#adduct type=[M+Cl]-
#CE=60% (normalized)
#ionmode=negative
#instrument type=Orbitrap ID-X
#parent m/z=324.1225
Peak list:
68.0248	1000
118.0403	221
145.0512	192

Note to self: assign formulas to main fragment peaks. 68.0248 C2H2N3-. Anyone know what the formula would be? C14H19N5O2. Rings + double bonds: 8. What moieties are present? amide, alcohol, pyridine. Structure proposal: CC(C)(O)C(C)(C)NC(=O)c1ccc(-n2cncn2)nc1.
